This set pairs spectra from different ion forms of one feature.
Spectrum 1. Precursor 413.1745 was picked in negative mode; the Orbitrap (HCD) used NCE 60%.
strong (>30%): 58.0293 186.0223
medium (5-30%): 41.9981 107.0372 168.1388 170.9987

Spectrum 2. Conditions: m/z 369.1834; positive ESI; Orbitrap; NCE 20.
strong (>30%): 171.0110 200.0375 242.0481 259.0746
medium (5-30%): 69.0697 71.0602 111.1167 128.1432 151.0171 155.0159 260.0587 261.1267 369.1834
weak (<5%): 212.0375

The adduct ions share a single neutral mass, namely 368.1763 from 413.1745 as [M+HCOO]-, 368.1761 from 369.1834 as [M+H]+.
formula	C18H28N2O4S
fragments	from the [M+HCOO]- precursor, 186.0223 C7H8NO3S-, 170.9987 C6H5NO3S-, 168.1388 C10H18NO-, 58.0293 C2H4NO-, 41.9981 CNO-
smiles	COc1ccc(S(=O)(=O)NCCC(=O)NC2CCCCCCC2)cc1
